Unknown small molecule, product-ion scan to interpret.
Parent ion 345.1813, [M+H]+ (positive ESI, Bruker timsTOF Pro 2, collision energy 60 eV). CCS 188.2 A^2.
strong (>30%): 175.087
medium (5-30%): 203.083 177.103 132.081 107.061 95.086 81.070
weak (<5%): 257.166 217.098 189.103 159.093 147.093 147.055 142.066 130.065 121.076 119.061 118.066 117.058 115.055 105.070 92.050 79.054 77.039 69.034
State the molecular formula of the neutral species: C19H24N2O4. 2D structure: O=C(CC1(C(=O)O)CCCCC1)Nc1ccc(N2CCCC2=O)cc1. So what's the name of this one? 1-({[4-(2-oxopyrrolidin-1-yl)phenyl]carbamoyl}methyl)cyclohexane-1-carboxylic acid.
